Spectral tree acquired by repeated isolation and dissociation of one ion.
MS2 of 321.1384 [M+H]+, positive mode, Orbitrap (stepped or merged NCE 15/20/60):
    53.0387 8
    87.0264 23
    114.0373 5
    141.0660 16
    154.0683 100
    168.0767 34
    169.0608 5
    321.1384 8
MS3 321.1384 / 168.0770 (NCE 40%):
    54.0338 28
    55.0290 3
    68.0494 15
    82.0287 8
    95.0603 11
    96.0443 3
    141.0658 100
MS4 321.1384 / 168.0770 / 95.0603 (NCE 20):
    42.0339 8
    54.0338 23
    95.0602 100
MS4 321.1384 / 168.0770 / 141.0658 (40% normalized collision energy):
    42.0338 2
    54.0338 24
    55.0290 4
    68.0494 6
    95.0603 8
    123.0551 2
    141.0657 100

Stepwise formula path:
C15H21N4O2S+, minus C8H11NS gives C7H10N3O2+, minus C2H3NO2 gives C5H7N2+
C15H21N4O2S+, minus C8H11NS gives C7H10N3O2+, minus CHN gives C6H9N2O2+
Formula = C15H20N4O2S
Smiles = Cc1nc(C(=O)NC(C)(C)c2nc(C)c(C)s2)c(=O)[nH]c1C
